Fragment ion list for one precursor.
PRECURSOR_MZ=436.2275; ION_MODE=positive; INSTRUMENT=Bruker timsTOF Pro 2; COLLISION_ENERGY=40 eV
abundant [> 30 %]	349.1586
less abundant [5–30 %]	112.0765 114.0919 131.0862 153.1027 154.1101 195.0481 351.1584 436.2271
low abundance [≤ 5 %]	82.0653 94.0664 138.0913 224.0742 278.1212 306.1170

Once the [M+H]+ adduct is accounted for, M = 436.2275 - 1.0073 = 435.2202 Da.
107 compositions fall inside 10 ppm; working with C22H33N3O4S (+2.4 ppm; RDBE 8).
Observed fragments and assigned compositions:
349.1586 C18H25N2O3S+, loss of morpholine (C4H9NO)
195.0481 C10H11O2S+, loss of C12H23N3O2
154.1101 C8H14N2O+, loss of C14H20NO3S
153.1027 C8H13N2O+, loss of C14H21NO3S
131.0862 C10H11+, loss of C12H23N3O4S
114.0919 C6H12NO+, loss of C16H22N2O3S
112.0765 C6H10NO+, loss of C16H24N2O3S
Here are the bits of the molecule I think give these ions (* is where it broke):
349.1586 *CCNC(=O)C1CCN(S(=O)(=O)c2ccc3c(c2)CCCC3)CC1
195.0481 *S(=O)(=O)c1ccc2c(c1)CCCC2
154.1101 *CCNC(=O)C1CCN(*)CC1
153.1027 *CCNC(=O)C1CCN(*)CC1
Hit: N-[2-(morpholin-4-yl)ethyl]-1-(5,6,7,8-tetrahydronaphthalene-2-sulfonyl)piperidine-4-carboxamide, C22H33N3O4S, O=C(NCCN1CCOCC1)C1CCN(S(=O)(=O)c2ccc3c(c2)CCCC3)CC1
